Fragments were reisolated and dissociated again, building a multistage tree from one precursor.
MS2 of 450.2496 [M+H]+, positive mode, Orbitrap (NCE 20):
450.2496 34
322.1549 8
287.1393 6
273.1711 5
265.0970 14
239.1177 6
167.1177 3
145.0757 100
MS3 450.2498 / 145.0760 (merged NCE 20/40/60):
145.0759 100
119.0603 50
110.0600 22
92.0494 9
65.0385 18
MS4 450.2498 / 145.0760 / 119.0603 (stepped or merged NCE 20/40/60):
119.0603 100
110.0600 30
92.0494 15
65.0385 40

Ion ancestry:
C25H32N5O3+, minus C16H23N3O3 gives C9H9N2+, minus C2H2 gives C7H7N2+
formula	C25H31N5O3
smiles	Cc1ccc2nc(COc3ccccc3C(=O)NCCCN3CCCC(C(N)=O)C3)cn2c1
